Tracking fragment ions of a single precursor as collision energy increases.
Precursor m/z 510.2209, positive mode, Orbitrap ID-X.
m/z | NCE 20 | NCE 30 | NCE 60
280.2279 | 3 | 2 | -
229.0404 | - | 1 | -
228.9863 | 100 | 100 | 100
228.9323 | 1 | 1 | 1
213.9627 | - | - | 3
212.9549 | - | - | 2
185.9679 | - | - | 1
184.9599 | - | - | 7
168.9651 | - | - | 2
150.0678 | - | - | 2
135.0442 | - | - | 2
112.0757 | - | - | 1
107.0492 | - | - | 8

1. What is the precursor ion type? [M]+
2. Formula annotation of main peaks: 228.9863 C9H10BrO2+
3. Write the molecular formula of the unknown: C26H41BrNO4+
4. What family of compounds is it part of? Prenol lipids / Monoterpenoids
5. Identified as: Pinaverium
6. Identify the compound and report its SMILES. C(CC1CCC2CC1C2(C)C)OCC[N+]1(Cc2cc(OC)c(OC)cc2Br)CCOCC1
